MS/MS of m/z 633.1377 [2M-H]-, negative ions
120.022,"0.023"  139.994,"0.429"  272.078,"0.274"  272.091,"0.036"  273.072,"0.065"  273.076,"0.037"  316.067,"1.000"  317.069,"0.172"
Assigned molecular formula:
C16H15NO4S
Formula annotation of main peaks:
139.994 C6H4O2S-
Structure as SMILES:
CC1CN(S(=O)(=O)c2ccc(C(=O)O)cc2)c2ccccc21
Which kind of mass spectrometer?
Bruker timsTOF Pro 2
Which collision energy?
stepped 20/40/60 eV
CCS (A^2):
228.7
